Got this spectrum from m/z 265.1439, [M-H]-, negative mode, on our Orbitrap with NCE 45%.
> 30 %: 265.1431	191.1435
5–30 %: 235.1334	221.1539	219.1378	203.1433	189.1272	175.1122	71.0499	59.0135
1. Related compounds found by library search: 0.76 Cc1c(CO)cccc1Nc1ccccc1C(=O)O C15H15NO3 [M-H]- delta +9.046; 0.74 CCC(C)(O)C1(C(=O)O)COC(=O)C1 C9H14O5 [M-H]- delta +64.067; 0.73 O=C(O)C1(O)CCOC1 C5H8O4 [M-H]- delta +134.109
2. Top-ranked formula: C15H22O4
3. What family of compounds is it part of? Prenol lipids / Diterpenoids
4. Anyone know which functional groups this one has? carboxylic acid, ketone, alcohol
5. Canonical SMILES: CC1C(=O)CC2C3CCC(C(=O)O)C12CC3(C)CO
